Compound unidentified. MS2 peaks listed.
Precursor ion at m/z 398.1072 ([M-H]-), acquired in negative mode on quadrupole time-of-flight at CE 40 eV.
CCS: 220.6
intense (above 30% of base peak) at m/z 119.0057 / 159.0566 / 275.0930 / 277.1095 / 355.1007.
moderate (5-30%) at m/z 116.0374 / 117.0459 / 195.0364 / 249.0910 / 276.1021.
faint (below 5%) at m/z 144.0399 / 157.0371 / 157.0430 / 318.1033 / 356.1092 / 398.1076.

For [M-H]- the neutral molecule weighs 398.1072 + 1.0073 = 399.1145.
Accurate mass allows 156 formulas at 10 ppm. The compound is C19H15F2N5O3 (+0.5 ppm, 14 rings plus double bonds).
Peak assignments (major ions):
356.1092 C18H14F2N4O2-, loss of CNO
355.1007 C18H13F2N4O2-, loss of isocyanic acid (CHNO)
277.1095 C16H13N4O-, loss of C3HF2NO2
275.0930 C16H11N4O-, loss of C3H3F2NO2
159.0566 C9H7N2O-, loss of C10H7F2N3O2
119.0057 C3HF2N2O-, loss of C16H13N3O2
117.0459 C7H5N2-, loss of C12H9F2N3O3
Rough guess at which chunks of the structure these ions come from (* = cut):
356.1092 *N1CCc2ccc(NC(=O)c3ccc(-c4noc(C(F)F)n4)cc3)cc21
355.1007 *N1CCc2ccc(NC(=O)c3ccc(-c4noc(C(F)F)n4)cc3)cc21
159.0566 *c1ccc2c(c1)N(C(N)=O)CC2
119.0057 *c1noc(C(F)F)n1
Pretty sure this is c1(-c2noc(C(F)F)n2)ccc(C(=O)Nc2ccc3c(c2)N(C(N)=O)CC3)cc1 - formula checks out as C19H15F2N5O3.
